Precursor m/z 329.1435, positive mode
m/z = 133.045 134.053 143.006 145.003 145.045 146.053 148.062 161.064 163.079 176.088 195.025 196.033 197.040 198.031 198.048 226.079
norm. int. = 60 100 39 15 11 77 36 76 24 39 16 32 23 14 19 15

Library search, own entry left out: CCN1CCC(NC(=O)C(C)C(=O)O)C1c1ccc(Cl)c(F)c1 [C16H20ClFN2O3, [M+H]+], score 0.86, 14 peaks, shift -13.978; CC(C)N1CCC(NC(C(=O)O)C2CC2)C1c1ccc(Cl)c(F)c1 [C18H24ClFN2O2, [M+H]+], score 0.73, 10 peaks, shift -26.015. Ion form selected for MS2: [M+H]+. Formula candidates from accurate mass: C16H22ClFN2O2 (+2.6 ppm), C14H26F2O2S2 (+6.1 ppm), C17H17FN4O2 (+8.1 ppm); 49 CHNOPSFCl formulas within 10 ppm. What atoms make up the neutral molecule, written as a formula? C16H22ClFN2O2. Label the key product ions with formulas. 176.088 C11H11FN+; 161.064 C10H8FN+; 146.053 C10H7F+; 134.053 C9H7F+; 133.045 C9H6F+. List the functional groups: amide; methoxy; tertiary amine; benzene ring; pyrrolidine; aryl fluoride; aryl chloride. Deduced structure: C(C)(OC)C(=O)NC1CCN(CC)C1c1ccc(Cl)c(F)c1. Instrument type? Bruker timsTOF Pro 2. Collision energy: 60 eV. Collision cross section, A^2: 178.4.
